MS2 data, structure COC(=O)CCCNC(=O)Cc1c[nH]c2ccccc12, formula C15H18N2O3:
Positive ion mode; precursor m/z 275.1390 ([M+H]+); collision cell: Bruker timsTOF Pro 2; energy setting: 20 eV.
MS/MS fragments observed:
major [>30%]	130.0660
moderate [5-30%]	86.0613 / 101.0607 / 118.0872 / 158.0610 / 275.1395
